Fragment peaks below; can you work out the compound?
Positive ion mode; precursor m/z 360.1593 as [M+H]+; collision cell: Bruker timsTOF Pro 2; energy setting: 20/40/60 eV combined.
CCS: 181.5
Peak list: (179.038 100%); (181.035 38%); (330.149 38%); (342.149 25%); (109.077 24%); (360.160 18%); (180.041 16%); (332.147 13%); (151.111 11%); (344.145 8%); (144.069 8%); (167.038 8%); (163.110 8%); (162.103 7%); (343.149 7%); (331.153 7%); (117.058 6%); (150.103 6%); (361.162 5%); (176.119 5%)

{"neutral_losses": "H2O (water) to 342.149; CH2O (formaldehyde) to 330.149", "formula": "C18H22ClN5O", "smiles": "Cc1c(C2OCCC2NCc2nc3cc(Cl)ccc3n2C)cnn1C"}
